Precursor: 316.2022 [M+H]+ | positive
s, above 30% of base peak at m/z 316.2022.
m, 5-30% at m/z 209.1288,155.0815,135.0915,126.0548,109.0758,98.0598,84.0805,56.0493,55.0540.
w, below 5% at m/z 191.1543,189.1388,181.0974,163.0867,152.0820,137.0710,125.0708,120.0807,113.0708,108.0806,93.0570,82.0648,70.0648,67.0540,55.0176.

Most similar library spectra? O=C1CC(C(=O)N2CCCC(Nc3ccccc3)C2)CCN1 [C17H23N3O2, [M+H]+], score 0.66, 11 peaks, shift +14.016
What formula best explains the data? C18H25N3O2
Annotate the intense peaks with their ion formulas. 155.0815 C7H11N2O2+; 126.0548 C6H8NO2+; 109.0758 C6H9N2+; 84.0805 C5H10N+; 55.0540 C4H7+
How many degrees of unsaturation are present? 8
Substructures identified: amide, lactam, aniline nitrogen, benzene ring, piperidine
What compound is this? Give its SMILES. CN(c1ccccc1)C1CCN(C(=O)C2CCNC(=O)C2)CC1
MS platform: Orbitrap ID-X
Which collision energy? stepped or merged NCE 15/20/45/60
